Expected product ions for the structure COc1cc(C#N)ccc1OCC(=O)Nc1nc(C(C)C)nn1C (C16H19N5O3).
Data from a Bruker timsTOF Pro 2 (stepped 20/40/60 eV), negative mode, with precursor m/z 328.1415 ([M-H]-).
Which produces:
| m/z | rel. int. | ion |
|---|---|---|
| 105.0217 | 23 | C4HN4- |
| 133.0169 | 100 | C5HN4O- |
| 148.0406 | 75 | C8H6NO2- |
| 268.1203 | 5 | C14H14N5O- |
| 270.1356 | 7 | C14H16N5O- |
| 328.1416 | 18 | C16H18N5O3- |
CCS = 254.1
